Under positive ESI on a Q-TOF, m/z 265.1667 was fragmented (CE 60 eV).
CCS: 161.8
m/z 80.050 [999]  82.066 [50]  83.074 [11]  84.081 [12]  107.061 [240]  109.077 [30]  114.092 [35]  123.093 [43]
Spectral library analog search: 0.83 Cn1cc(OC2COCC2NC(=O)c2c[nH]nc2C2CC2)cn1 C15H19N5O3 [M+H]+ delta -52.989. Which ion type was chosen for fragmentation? [M+H]+. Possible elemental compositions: C13H20N4O2 (+3.0 ppm), C13H28OS2 (+4.8 ppm), C8H21ClN8 (+6.3 ppm), C10H24N4O2S (-9.7 ppm); 8 CHNOPSFCl formulas within 10 ppm. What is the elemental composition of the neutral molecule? C13H20N4O2. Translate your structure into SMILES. COCC1(C(N)=O)CCCN1Cc1cnc(C)nc1.
